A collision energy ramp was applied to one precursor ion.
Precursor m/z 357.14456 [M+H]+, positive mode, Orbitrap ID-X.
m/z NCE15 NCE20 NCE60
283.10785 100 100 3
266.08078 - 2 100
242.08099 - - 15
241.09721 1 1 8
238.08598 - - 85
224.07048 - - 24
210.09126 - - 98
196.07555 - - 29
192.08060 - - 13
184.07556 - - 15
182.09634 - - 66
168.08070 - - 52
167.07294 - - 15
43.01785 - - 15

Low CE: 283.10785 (C16H15N2O3+) most intense. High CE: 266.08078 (C16H12NO3+) most intense.
Fragments	283.10785 C16H15N2O3+, 266.08078 C16H12NO3+, 242.08099 C14H12NO3+, 238.08598 C15H12NO2+, 224.07048 C14H10NO2+, 210.09126 C14H12NO+, 196.07555 C13H10NO+, 192.08060 C14H10N+
Formula	C19H20N2O5
Smiles	CCOC(=O)C1=C(N)OC(C)=C(C(C)=O)C12C(=O)N(C)c1ccccc12
Name	ethyl 5'-acetyl-2'-amino-1,6'-dimethyl-2-oxo-1,2-dihydrospiro[indole-3,4'-pyran]-3'-carboxylate
